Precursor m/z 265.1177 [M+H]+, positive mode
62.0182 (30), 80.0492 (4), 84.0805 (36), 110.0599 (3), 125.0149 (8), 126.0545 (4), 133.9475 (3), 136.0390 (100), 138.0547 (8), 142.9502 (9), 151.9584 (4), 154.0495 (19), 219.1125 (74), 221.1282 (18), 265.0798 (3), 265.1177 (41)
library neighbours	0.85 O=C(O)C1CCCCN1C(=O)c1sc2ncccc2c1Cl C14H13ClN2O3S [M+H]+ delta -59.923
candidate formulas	C11H18F2N2OS (-1.4 ppm), C13H16N2O4 (-2.2 ppm), C8H16F4N2O3 (+2.7 ppm); 8 CHNOPSFCl formulas within 5 ppm
formula	C13H16N2O4
fragments	221.1282 C12H17N2O2+; 219.1125 C12H15N2O2+; 154.0495 C7H8NO3+; 138.0547 C7H8NO2+; 136.0390 C7H6NO2+; 126.0545 C6H8NO2+; 84.0805 C5H10N+; 80.0492 C5H6N+
smiles	Cn1ccc(C(=O)N2CCCCC2C(=O)O)cc1=O
name	1-(1-methyl-2-oxo-1,2-dihydropyridine-4-carbonyl)piperidine-2-carboxylic acid
instrument	Orbitrap ID-X
collision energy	NCE 30
